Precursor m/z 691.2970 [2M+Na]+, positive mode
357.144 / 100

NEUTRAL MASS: 334.1542
FORMULA: C18H18N6O
INSTRUMENT: Bruker timsTOF Pro 2
COLLISION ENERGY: 20 eV
CCS: 250.2
